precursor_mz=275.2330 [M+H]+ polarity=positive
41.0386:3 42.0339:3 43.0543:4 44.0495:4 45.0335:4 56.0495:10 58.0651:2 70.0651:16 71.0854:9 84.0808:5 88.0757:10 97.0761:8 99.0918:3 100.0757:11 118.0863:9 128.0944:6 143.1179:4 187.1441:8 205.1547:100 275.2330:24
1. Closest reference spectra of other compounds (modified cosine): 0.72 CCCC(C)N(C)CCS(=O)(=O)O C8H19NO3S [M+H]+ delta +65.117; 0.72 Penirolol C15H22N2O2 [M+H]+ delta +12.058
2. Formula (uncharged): C14H30N2O3
3. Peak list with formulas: 205.1547 C9H21N2O3+, 100.0757 C5H10NO+, 88.0757 C4H10NO+, 70.0651 C4H8N+, 56.0495 C3H6N+
4. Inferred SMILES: CCC(C)(C)OCC(O)CN1CCN(CCO)CC1
5. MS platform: Orbitrap ID-X, MSn scans merged into one pseudo-MS2
6. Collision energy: NCE 20/30/40/60 merged
